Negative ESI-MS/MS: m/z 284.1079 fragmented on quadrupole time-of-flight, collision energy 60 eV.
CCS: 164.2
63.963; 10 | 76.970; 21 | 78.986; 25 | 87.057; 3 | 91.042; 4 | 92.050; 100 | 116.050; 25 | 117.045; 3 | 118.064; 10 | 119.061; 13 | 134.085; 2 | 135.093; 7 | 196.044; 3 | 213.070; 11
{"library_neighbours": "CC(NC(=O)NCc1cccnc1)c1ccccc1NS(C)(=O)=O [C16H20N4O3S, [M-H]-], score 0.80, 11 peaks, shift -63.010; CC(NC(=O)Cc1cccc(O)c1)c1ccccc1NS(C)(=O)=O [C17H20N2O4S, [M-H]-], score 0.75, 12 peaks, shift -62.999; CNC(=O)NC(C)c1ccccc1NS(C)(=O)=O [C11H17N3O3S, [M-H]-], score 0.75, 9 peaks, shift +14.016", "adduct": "[M-H]-", "neutral_mass": "285.1147", "formula": "C12H19N3O3S", "precursor_ion": "C12H18N3O3S-", "fragments": "213.070 C9H13N2O2S-, 116.050 C8H6N-, 92.050 C6H6N-, 78.986 CH3O2S-, 76.970 CHO2S-", "smiles": "S(C)(=O)(=O)Nc1ccccc1C(C)NC(=O)NCC"}
